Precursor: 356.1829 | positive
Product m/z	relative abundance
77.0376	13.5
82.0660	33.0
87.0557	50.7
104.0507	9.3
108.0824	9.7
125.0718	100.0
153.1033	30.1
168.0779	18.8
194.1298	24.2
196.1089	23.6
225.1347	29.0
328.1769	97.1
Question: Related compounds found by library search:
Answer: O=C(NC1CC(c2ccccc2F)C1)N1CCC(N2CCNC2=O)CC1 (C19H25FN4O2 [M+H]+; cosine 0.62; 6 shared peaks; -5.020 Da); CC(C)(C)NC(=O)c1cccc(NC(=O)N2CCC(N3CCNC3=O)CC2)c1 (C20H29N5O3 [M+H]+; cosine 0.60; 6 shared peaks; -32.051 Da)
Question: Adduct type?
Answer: [M+H]+
Question: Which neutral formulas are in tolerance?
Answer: C17H21N7O2 (-0.1 ppm), C19H24F3NO2 (-0.8 ppm), C12H21F4N7O (+3.5 ppm), C19H30ClNOS (+5.5 ppm), C15H28F2NO4P (+9.1 ppm); 44 CHNOPSFCl formulas within 10 ppm
Question: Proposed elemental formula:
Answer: C17H21N7O2
Question: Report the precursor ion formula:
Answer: C17H22N7O2+
Question: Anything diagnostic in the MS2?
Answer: 77.0376 = phenyl
Question: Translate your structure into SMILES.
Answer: O=C(Cn1nnc(-c2ccccc2)n1)N1CCC(N2CCNC2=O)CC1
Question: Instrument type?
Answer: Bruker timsTOF Pro 2
Question: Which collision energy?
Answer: stepped 20/40/60 eV
Question: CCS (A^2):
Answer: 186.9
